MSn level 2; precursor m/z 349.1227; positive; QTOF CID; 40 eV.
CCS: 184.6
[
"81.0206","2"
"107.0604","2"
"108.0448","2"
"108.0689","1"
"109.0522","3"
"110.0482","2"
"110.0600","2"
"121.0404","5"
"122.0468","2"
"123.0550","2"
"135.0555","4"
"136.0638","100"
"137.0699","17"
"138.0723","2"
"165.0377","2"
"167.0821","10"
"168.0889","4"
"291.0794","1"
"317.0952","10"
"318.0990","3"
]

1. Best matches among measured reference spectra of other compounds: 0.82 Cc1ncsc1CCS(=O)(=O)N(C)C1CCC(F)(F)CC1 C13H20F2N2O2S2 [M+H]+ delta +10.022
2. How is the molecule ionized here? [M+H]+
3. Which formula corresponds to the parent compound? C17H20N2O4S
4. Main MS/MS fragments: 317.0952 C16H17N2O3S+, 167.0821 C8H11N2O2+, 136.0638 C7H8N2O+
5. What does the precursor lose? CH4O (methanol) to 317.0952
6. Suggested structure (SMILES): COCCn1cc(NS(=O)(=O)c2ccc3c(c2)CCC3)ccc1=O
